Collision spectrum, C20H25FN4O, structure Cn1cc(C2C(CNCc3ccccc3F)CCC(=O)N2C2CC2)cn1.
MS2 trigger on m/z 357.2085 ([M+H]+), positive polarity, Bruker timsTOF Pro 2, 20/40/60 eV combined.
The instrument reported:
> 30 %: 95.0606 [C5H7N2+] / 109.0439 [C7H6F+] / 121.0782 / 133.0770 / 220.1449 [C12H18N3O+]
5–30 %: 93.0586 / 94.0679 / 104.0518 / 109.0519 / 119.0584 / 121.0756 [C7H9N2+] / 135.0956 / 138.0717 [C8H9FN+] / 163.0851 [C9H11N2O+] / 249.1780 [C15H22FN2+]
